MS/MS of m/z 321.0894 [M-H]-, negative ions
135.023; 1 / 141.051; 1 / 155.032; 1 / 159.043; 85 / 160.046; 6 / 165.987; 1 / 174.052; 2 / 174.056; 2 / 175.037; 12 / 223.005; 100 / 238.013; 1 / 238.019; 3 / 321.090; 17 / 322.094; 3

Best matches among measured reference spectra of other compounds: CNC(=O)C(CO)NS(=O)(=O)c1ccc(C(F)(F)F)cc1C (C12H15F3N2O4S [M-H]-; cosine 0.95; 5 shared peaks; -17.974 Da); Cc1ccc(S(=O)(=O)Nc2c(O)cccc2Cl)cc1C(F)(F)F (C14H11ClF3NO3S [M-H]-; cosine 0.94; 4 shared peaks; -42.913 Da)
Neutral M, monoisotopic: 322.0963
Elemental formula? C13H17F3N2O2S
Interpreted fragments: 223.005 C8H6F3O2S-, 159.043 C8H6F3-
Which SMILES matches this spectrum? Cc1ccc(S(=O)(=O)NC(CN)C2CC2)cc1C(F)(F)F
Instrument: Bruker timsTOF Pro 2
Which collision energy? 40 eV
CCS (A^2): 166.7
